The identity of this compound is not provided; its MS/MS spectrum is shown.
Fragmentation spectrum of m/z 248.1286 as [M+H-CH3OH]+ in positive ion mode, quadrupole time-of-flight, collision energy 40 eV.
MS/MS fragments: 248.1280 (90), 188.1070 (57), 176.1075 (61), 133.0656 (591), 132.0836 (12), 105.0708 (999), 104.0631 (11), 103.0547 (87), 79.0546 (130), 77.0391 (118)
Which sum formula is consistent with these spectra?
C15H21NO4
Anyone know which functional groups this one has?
carboxylic acid; amide; methoxy; benzene ring
SMILES:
COCCN(CCC(=O)O)C(=O)c1cc(C)cc(C)c1
